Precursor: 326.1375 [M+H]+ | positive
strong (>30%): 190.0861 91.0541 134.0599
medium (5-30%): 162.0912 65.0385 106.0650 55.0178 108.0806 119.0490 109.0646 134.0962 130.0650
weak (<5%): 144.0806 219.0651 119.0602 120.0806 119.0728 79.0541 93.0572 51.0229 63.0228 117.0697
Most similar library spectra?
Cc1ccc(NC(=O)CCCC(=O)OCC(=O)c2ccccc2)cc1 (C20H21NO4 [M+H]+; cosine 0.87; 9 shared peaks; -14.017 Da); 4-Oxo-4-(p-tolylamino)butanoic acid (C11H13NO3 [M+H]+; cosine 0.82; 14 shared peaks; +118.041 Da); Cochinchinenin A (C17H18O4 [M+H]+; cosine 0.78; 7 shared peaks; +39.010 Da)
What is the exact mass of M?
325.1314
Give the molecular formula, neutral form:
C19H19NO4
Proposed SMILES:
Cc1ccccc1NC(=O)CCC(=O)OCC(=O)c1ccccc1
Instrument:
Orbitrap ID-X, MSn scans merged into one pseudo-MS2
Energy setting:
stepped or merged NCE 15/20/40/60
